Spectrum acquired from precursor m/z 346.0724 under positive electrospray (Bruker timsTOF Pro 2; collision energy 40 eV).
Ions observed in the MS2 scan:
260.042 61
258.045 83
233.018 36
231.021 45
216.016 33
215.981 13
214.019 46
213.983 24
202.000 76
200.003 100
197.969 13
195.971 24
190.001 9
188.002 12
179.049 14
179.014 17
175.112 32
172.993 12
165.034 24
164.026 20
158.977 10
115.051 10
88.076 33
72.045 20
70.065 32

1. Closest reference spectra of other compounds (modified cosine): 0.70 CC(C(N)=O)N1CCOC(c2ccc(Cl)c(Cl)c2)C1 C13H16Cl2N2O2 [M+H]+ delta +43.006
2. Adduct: [M+H]+
3. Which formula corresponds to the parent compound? C14H17Cl2N3O3
4. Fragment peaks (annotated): 258.045 C12H14Cl2NO+; 231.021 C13H8ClO2+; 214.019 C10H10Cl2N+; 200.003 C9H8Cl2N+; 88.076 C4H10NO+
5. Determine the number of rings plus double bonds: 7
6. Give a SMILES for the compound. C(N)(=O)NC(=O)C(C)N1CCOC(c2ccc(Cl)c(Cl)c2)C1
7. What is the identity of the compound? {2-[2-(3,4-dichlorophenyl)morpholin-4-yl]propanoyl}urea
